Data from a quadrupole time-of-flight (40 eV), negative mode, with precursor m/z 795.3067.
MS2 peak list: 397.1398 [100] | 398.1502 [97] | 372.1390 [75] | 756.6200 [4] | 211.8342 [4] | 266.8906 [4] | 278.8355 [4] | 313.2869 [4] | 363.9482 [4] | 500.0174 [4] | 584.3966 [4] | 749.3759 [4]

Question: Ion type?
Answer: [2M-H]-
Question: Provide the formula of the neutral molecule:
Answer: C18H21F3N4O3
